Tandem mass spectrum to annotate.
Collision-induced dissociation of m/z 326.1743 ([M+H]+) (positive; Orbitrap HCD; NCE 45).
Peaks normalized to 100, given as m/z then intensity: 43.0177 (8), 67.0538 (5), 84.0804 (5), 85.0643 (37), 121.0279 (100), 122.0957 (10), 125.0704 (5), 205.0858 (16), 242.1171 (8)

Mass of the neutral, [M+H]+ basis: 326.1743 - 1.0073 = 325.1670 Da
How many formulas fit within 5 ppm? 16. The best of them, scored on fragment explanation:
C15H24ClN5O +0.3 ppm, 92%
C14H24N5O2P +0.8 ppm, 92%
C20H23NO3 -2.4 ppm, 97%
Record: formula C20H23NO3; mass accuracy -2.4 ppm; RDBE 10; chosen by fragment support.
How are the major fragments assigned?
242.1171 C15H16NO2+, loss of C5H8O
205.0858 C12H13O3+, loss of C8H11N
122.0957 C8H12N+, loss of C12H12O3
121.0279 C7H5O2+, loss of C13H19NO
85.0643 C5H9O+, loss of C15H15NO2
67.0538 C5H7+, loss of C15H17NO3
43.0177 C2H3O+, loss of C18H21NO2
Q: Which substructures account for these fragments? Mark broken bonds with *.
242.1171 *Oc1ccc(C(=O)Nc2c(C)cccc2C)cc1
205.0858 *C(=O)c1ccc(OCC2CCCO2)cc1
122.0957 *Nc1c(C)cccc1C
121.0279 *Oc1ccc(C(*)=O)cc1
These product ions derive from Cc1cccc(C)c1NC(=O)c1ccc(OCC2CCCO2)cc1, molecular formula C20H23NO3.
